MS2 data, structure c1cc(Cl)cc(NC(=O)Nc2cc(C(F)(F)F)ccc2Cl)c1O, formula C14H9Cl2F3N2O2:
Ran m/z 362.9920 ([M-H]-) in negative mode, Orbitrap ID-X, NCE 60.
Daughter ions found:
Abundant (over 30%) | 132.009 [C7H2NO2-], 167.986 [C7H3ClNO2-]
Low abundance (up to 5%) | 142.006 [C6H5ClNO-], 158.022 [C7H3F3N-], 193.999 [C7H4ClF3N-]
